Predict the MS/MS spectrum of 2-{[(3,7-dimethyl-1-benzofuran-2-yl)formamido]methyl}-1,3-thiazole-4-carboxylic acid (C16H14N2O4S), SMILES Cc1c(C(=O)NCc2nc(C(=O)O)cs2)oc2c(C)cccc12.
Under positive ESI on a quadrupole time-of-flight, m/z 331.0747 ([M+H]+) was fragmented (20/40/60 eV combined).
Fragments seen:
91.055 ... 7
115.055 ... 15
117.071 ... 13
141.997 ... 3
166.992 ... 3
173.061 ... 100
185.002 ... 3
313.064 ... 9
331.075 ... 9
